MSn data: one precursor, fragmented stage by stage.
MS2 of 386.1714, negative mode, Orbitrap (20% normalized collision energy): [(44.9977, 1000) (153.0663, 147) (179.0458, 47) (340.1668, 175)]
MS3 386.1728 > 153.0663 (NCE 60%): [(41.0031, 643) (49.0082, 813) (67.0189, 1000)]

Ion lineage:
C20H24N3O5- -(C13H15NO3)-> C7H9N2O2-
Ionized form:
[M+HCOO]-
What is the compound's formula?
C19H23N3O3
Putative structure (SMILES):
c1coc(C(=O)NCCNC(=O)N2CCCC2Cc2ccccc2)c1
